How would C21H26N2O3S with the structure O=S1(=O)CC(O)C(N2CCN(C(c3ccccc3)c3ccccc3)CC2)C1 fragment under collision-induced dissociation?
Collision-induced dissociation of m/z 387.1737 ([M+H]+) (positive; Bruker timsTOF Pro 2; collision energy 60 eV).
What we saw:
- [128.0625,3] C10H8+
- [141.0704,4] C11H9+
- [151.0550,8]
- [152.0626,89]
- [165.0705,84] C13H9+
- [167.0860,100] C13H11+
